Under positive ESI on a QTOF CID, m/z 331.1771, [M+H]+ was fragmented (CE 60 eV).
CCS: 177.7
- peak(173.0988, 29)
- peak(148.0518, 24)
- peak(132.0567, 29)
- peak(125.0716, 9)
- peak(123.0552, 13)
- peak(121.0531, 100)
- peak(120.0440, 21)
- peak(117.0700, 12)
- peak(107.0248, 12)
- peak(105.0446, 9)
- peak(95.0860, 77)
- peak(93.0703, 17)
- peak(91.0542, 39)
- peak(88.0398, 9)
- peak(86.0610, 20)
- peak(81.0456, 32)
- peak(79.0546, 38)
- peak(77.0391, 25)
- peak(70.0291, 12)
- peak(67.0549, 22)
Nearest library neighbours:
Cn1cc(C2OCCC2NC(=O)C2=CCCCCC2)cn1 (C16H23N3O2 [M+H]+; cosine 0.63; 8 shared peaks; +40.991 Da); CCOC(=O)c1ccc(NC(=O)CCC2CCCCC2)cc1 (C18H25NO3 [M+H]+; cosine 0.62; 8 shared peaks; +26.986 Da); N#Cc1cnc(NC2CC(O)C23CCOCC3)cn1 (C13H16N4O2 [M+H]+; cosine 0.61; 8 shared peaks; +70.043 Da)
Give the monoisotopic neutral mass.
330.1692
Candidate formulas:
C17H22N4O3 (+1.9 ppm), C14H28F2O4S (+6.6 ppm), C14H26N4O3S (-8.3 ppm), C11H27ClN4O5 (+8.6 ppm); 38 CHNOPSFCl formulas within 10 ppm
Determine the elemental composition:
C17H22N4O3
Which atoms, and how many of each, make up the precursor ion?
C17H23N4O3+
Which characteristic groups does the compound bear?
amide, morpholine, pyrazole
Write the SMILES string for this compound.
O=C(c1cc(Cn2cccn2)on1)N1CCOCC1CC1CCC1
